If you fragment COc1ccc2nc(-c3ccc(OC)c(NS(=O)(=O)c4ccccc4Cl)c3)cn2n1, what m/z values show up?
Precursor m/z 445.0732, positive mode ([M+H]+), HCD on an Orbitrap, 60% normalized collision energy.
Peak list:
165.0544 45 | 166.0582 27 | 184.0869 26 | 211.0974 46 <C12H11N4+> | 212.0824 22 <C12H10N3O+> |
213.0892 23 | 225.0895 309 | 227.0922 38 <C12H11N4O+> | 239.0924 87 <C13H11N4O+> | 240.1007 58 |
241.1082 567 <C13H13N4O+> | 252.0762 32 <C14H10N3O2+> | 253.0842 26 | 255.0874 257 <C13H11N4O2+> | 257.0795 27 |
269.1032 1000 <C14H13N4O2+> | 270.1106 33
